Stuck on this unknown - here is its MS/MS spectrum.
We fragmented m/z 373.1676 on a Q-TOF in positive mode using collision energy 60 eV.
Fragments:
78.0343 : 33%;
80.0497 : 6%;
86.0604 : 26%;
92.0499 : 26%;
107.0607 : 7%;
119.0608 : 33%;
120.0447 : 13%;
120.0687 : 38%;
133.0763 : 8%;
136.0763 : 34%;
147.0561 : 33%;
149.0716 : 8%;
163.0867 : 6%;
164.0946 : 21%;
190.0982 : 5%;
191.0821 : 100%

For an [M+H]+ ion, the uncharged species has mass 373.1676 - 1.0073 = 372.1603 Da.
83 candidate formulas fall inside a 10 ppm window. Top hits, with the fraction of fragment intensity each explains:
C19H21FN4O3 +1.5 ppm, 100%
C16H26Cl2N6 +1.9 ppm, 100%
C15H20N10S +2.7 ppm, 100%
C11H20N10O5 -4.0 ppm, 100%
Coverage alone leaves C19H21FN4O3 and C16H26Cl2N6 tied. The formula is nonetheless C19H21FN4O3 (+1.5 ppm, RDBE 11).
Key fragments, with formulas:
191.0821 C10H11N2O2+, loss of C9H11FN2O
164.0946 C9H12N2O+, loss of C10H10FN2O2
120.0687 C7H8N2+, loss of C12H14FN2O3
119.0608 C7H7N2+, loss of C12H15FN2O3
92.0499 C6H6N+, loss of C13H16FN3O3
86.0604 C4H8NO+, loss of C15H14FN3O2
78.0343 C5H4N+, loss of C14H18FN3O3
Structural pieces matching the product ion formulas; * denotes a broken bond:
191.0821 *C(=O)c1ccc(N2CCOCC2)nc1
164.0946 *c1ccc(N2CCOCC2)nc1
92.0499 *Nc1cccc(*)c1
86.0604 *N1CCOCC1
Best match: CN(CC(=O)Nc1cccc(F)c1)C(=O)c1ccc(N2CCOCC2)nc1 [C19H21FN4O3]
